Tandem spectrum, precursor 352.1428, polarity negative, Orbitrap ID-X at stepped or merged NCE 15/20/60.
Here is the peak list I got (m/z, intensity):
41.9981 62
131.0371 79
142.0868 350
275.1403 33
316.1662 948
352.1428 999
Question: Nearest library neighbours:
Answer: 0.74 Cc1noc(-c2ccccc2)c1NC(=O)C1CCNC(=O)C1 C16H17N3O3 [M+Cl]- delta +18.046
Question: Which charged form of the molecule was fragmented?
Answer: [M+Cl]-
Question: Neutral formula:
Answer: C17H23N3O3
Question: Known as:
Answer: 3-(3-hydroxy-2,3-dimethylbutan-2-yl)-1-(3-methyl-5-phenyl-1,2-oxazol-4-yl)urea
Question: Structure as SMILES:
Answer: Cc1noc(-c2ccccc2)c1NC(=O)NC(C)(C)C(C)(C)O
